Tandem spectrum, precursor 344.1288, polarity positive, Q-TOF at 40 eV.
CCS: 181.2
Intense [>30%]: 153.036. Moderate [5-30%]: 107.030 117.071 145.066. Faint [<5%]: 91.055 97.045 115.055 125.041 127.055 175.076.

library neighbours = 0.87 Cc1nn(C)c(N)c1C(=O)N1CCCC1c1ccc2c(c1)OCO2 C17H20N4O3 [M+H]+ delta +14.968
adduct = [M+H]+
formula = C19H18FNO4
precursor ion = C19H19FNO4+
fragments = 175.076 C11H11O2+; 153.036 C8H6FO2+; 107.030 C7H4F+
smiles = O=C(c1ccc(CO)c(F)c1)N1CCCC1c1ccc2c(c1)OCO2
